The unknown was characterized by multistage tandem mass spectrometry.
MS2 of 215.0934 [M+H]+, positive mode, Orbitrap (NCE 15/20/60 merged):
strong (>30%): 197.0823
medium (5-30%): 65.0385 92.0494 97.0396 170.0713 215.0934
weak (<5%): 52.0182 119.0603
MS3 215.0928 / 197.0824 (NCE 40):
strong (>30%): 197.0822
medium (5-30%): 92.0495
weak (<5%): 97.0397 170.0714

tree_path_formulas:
C11H11N4O+, minus H2O gives C11H9N4+
Question: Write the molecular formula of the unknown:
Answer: C11H10N4O
Question: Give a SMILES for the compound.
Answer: Nc1ccccc1NC(=O)c1cnccn1
Question: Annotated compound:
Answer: BG45
